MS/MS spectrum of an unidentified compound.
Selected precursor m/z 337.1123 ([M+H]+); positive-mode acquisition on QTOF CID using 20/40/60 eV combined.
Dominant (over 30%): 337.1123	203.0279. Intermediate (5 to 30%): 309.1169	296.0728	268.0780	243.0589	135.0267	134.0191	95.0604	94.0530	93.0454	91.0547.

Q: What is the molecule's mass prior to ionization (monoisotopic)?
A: 336.1045
Q: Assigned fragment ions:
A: 309.1169 C17H17N4S+, 203.0279 C10H7N2OS+, 94.0530 C5H6N2+
Q: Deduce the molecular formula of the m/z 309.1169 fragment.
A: C17H17N4S+
Q: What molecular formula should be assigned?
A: C18H16N4OS
Q: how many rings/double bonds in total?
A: 13
Q: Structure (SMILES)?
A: C=CCN(C(=O)c1cc(C)ncn1)c1nc(-c2ccccc2)cs1
